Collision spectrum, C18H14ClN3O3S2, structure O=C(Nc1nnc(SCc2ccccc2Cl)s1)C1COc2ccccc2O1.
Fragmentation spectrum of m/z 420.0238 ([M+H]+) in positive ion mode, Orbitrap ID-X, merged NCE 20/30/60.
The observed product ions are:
71.085	6
125.015	100	C7H6Cl+
135.044	6	C8H7O2+
149.023	5	C8H5O3+
172.971	4
179.984	7
248.011	11
257.992	8	C9H9ClN3S2+
420.024	32	C18H15ClN3O3S2+
